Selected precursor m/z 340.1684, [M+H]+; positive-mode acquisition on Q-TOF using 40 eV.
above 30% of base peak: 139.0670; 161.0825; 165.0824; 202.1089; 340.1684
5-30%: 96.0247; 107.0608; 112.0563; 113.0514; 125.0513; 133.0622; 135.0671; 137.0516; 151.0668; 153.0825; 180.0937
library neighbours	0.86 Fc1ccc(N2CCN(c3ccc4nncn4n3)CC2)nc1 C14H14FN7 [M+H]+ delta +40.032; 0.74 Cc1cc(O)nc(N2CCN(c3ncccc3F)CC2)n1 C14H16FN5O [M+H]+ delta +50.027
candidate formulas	C17H18FN7 (+1.0 ppm), C10H26N7O2PS (+1.5 ppm), C13H23F2N3O5 (+1.6 ppm), C13H24ClF2N5O (-7.7 ppm), C10H23FN7O3P (+8.0 ppm); 43 CHNOPSFCl formulas within 10 ppm
formula	C17H18FN7
fragments	165.0824 C9H10FN2+; 161.0825 C8H9N4+; 139.0670 C7H8FN2+
rdbe	12
groups	pyridine, piperazine, aryl fluoride
smiles	Fc1cccnc1N1CCN(c2ccc3nnc(C4CC4)n3n2)CC1
name	1-{3-cyclopropyl-[1,2,4]triazolo[4,3-b]pyridazin-6-yl}-4-(3-fluoropyridin-2-yl)piperazine
